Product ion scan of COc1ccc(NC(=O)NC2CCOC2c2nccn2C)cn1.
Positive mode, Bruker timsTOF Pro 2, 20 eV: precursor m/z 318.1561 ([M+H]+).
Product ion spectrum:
5 to 30%: 194.0935,150.1033,138.1035
over 30%: 318.1566,168.1141,151.0513
